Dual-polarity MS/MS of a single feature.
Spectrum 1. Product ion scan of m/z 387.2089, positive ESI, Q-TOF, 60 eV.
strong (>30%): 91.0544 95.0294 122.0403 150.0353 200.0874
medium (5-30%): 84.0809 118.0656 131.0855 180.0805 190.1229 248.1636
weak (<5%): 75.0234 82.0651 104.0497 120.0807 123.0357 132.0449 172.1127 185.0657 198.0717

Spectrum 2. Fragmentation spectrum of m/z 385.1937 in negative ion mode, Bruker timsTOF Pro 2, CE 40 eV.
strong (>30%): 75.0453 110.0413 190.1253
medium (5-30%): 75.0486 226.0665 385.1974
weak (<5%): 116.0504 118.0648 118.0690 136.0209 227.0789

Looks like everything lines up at 386.2016 from 387.2089 as [M+H]+, 386.2010 from 385.1937 as [M-H]- neutral.
FORMULA: C22H27FN2O3
FRAGMENTS: from the [M+H]+ precursor, 200.0874 C13H11FN+, 150.0353 C8H5FNO+, 122.0403 C7H5FN+, 95.0294 C6H4F+, 91.0544 C7H7+
SMILES: O=C(Nc1ccc(F)cc1)C(c1ccccc1)N1CCC(OCCCO)CC1
NAME: N-(4-fluorophenyl)-2-[4-(3-hydroxypropoxy)piperidin-1-yl]-2-phenylacetamide
